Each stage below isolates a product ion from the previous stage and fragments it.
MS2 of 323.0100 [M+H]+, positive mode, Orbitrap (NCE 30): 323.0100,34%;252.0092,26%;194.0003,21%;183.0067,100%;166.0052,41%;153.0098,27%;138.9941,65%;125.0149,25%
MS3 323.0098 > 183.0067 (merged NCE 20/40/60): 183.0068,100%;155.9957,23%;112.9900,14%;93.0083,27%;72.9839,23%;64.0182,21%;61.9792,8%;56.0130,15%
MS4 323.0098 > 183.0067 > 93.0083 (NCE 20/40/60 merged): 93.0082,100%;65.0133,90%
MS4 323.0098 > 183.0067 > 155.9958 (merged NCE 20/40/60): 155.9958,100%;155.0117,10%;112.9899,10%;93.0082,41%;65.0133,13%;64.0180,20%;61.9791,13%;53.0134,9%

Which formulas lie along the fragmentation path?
C13H9Cl2N4O2+ -(C7H5ClO)-> C6H4ClN4O+ -(CHN)-> C5H3ClN3O+
FORMULA: C13H8Cl2N4O2
SMILES: O=C(Cn1nc2ccc(Cl)nn2c1=O)c1ccc(Cl)cc1
